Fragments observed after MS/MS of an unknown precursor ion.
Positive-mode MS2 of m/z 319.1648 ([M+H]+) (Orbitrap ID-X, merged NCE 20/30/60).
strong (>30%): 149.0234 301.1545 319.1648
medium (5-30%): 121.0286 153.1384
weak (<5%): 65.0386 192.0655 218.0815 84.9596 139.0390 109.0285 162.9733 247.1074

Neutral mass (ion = [M+H]+): 319.1648 - 1.0073 = 318.1575 Da.
At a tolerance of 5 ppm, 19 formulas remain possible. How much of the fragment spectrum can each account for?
C15H24F2N2OS -0.7 ppm, 91%
C12H23ClN6O2 +1.3 ppm, 92%
C17H22N2O4 -1.4 ppm, 98%
C10H22N8O2S -3.5 ppm, 40%
C8H21F3N8S +4.2 ppm, 59%
Top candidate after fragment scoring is C17H22N2O4 at -1.4 ppm with RDBE 8.
Formulas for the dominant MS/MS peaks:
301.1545 C17H21N2O3+, loss of water (H2O)
153.1384 C9H17N2+, loss of C8H6O4
149.0234 C8H5O3+, loss of C9H18N2O
121.0286 C7H5O2+, loss of C10H18N2O2
65.0386 C5H5+, loss of C12H18N2O4
Substructure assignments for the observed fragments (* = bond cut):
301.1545 *C(CN1CCN(C(=O)c2ccc3c(c2)OCO3)CC1)C1CC1
153.1384 *C(CN1CCN(*)CC1)C1CC1
149.0234 *C(=O)c1ccc2c(c1)OCO2
121.0286 *c1ccc2c(c1)OCO2
The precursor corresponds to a C17H22N2O4 species with structure O=C(c1ccc2c(c1)OCO2)N1CCN(CC(O)C2CC2)CC1.
